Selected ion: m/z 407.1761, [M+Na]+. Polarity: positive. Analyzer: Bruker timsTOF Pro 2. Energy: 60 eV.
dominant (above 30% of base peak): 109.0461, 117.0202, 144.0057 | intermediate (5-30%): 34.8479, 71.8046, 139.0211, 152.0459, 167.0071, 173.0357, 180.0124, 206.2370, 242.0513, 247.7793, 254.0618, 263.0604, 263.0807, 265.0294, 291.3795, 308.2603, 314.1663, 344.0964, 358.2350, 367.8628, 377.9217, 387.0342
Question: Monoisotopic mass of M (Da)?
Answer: 384.1849
Question: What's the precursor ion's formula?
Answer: C22H25FN2NaO3+
Question: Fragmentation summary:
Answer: 254.0618 C15H9FNO2+; 144.0057 C6H3NNaO2+; 109.0461 C7H6F+
Question: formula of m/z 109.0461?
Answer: C7H6F+
Question: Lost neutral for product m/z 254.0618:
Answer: C7H16NNaO
Question: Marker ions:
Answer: 109.0461 = fluorobenzyl
Question: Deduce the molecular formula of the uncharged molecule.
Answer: C22H25FN2O3
Question: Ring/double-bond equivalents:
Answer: 11
Question: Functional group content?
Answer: amide; benzene ring; pyridine; aryl fluoride
Question: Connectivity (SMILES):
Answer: O=C(NC1CCOC2(CCCC2)C1)c1cccnc1OCc1ccccc1F
Question: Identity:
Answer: 2-[(2-fluorophenyl)methoxy]-N-{6-oxaspiro[4.5]decan-9-yl}pyridine-3-carboxamide
